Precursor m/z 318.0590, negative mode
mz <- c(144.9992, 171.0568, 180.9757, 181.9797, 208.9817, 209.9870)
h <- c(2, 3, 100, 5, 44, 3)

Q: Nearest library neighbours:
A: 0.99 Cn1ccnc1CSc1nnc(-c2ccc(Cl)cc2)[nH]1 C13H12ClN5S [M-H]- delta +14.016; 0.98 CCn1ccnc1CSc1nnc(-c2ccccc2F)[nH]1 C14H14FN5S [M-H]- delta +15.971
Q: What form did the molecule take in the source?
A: [M-H]-
Q: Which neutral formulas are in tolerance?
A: C14H14ClN5S (+1.4 ppm), C17H7F2N5 (-2.1 ppm), C9H22NO5PS2 (-4.5 ppm), C12H18NO5PS (+6.1 ppm), C9H20ClFN3O2PS (-7.4 ppm); 72 CHNOPSFCl formulas within 10 ppm
Q: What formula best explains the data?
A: C14H14ClN5S
Q: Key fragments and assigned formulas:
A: 208.9817 C8H4ClN3S-
Q: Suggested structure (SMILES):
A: CCn1ccnc1CSc1nnc(-c2ccc(Cl)cc2)[nH]1
Q: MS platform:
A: Bruker timsTOF Pro 2
Q: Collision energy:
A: 40 eV
Q: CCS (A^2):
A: 174.1
